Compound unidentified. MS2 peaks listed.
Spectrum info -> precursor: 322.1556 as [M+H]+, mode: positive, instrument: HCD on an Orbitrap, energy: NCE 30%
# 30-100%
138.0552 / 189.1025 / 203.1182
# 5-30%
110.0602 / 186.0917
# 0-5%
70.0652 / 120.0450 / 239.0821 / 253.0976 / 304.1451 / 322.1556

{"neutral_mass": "321.1477", "precursor_ion": "C19H20N3O2+", "fragments": "203.1182 C12H15N2O+; 189.1025 C11H13N2O+; 186.0917 C12H12NO+; 110.0602 C6H8NO+", "formula": "C19H19N3O2", "rdbe": "12", "groups": "amide, benzene ring, pyridine, piperidine", "smiles": "C1CCCC(c2nc3ccccc3o2)N1C(=O)c1ccc(C)cn1"}
